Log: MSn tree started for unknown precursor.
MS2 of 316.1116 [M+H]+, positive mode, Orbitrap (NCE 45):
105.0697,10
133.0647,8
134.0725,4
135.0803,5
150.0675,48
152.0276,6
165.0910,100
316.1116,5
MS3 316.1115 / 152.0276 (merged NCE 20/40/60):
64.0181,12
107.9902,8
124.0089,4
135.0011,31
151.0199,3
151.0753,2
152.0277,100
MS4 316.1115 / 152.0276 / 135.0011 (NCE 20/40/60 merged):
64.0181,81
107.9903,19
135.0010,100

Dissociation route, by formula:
C16H18N3O2S+, minus C10H12O2 gives C6H6N3S+, minus H3N gives C6H3N2S+
formula	C16H17N3O2S
smiles	O(C)c1ccc(CCNc2ncnc3sccc23)cc1OC
